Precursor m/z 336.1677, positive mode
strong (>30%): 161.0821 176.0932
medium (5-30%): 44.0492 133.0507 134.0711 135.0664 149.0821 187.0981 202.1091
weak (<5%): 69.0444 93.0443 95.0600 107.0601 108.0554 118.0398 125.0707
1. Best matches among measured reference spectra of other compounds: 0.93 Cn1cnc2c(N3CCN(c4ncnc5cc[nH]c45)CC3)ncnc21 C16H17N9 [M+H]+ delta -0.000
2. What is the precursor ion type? [M+H]+
3. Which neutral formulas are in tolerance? C8H18F5N9 (-0.3 ppm), C10H24F3N5O2S (+0.4 ppm), C16H17N9 (-0.8 ppm), C13H26N3O5P (-1.7 ppm), C15H29NO3S2 (+4.6 ppm); 15 CHNOPSFCl formulas within 5 ppm
4. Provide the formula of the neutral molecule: C16H17N9
5. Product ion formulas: 202.1091 C10H12N5+, 187.0981 C10H11N4+, 176.0932 C8H10N5+, 161.0821 C8H9N4+, 149.0821 C7H9N4+, 135.0664 C6H7N4+, 133.0507 C6H5N4+, 44.0492 C2H6N+
6. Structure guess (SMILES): Cn1cnc2c(N3CCN(c4ccn5nccc5n4)CC3)ncnc21
7. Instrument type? Orbitrap ID-X
8. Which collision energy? NCE 60%
